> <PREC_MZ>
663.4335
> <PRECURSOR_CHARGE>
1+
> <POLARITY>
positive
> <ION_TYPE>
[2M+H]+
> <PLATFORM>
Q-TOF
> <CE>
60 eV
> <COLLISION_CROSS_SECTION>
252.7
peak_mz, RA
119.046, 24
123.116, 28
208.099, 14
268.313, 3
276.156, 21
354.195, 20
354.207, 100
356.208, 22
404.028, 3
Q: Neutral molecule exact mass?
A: 331.2147
Q: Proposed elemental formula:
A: C20H29NO3
Q: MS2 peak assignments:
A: 123.116 C9H15+
Q: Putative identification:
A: N-[2-(3,4-dimethoxyphenyl)ethyl]-2,2-dimethyl-3-(2-methylprop-1-en-1-yl)cyclopropane-1-carboxamide
Q: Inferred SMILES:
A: c1(CCNC(=O)C2C(C=C(C)C)C2(C)C)ccc(OC)c(OC)c1
